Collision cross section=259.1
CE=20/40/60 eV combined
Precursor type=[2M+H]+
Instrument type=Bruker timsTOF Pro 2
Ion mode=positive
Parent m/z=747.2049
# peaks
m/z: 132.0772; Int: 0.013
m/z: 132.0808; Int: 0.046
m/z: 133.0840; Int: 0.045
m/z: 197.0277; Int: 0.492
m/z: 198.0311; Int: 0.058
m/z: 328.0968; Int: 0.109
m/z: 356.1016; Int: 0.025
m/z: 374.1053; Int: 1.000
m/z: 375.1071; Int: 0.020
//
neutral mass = 373.0984
formula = C19H19NO5S
smiles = CS(=O)(=O)Cc1cccc(C(=O)N2Cc3ccccc3CC2C(=O)O)c1
